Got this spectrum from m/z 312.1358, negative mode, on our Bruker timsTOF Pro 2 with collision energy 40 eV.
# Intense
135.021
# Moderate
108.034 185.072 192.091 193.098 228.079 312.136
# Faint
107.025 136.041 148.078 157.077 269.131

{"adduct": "[M-H]-", "candidate_formulas": "C8H21FN7O3P (+1.0 ppm), C17H19N3O3 (+1.4 ppm), C15H24NO4P (-3.9 ppm), C13H23F3NO2P (+3.9 ppm), C11H20N7O2P (+4.7 ppm); 35 CHNOPSFCl formulas within 10 ppm", "formula": "C17H19N3O3", "smiles": "c1cc(Oc2cccc(C(N)=O)c2)ncc1NC(=O)C(C)CC"}
